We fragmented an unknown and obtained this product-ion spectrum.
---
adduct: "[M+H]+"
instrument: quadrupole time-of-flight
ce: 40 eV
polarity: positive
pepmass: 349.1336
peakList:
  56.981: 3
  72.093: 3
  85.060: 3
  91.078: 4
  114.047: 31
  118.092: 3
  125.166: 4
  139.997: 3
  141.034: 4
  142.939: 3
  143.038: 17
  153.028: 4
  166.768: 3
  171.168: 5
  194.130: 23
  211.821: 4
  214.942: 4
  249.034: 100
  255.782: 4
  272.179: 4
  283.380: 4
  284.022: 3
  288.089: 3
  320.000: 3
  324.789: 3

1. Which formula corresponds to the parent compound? C16H20N4O3S
2. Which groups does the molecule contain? amide; primary amine; benzene ring; piperidine; pyrazole
3. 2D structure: c1ccc(S(C)(=O)=O)c(-n2cc(C(=O)N3CCCC(N)C3)cn2)c1
